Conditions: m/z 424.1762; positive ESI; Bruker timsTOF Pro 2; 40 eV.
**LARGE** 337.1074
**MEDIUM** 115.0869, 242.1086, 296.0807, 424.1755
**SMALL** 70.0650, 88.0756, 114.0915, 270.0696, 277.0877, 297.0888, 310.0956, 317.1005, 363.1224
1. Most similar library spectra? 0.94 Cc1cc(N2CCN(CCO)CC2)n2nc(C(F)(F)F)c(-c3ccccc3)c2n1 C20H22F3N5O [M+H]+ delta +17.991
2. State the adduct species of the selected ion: [M+H]+
3. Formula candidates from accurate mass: C18H31Cl2N3O4 (-0.6 ppm), C17H31ClFN5S2 (-1.0 ppm), C20H21F4N5O (+1.7 ppm), C16H23FN9O2P (-1.7 ppm), C19H26ClF4N3O (-2.7 ppm); 144 CHNOPSFCl formulas within 10 ppm
4. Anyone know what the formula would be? C20H21F4N5O
5. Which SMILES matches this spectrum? Fc1ccc(-c2c(C(F)(F)F)nn3c(N4CCN(CCO)CC4)cc(C)nc23)cc1
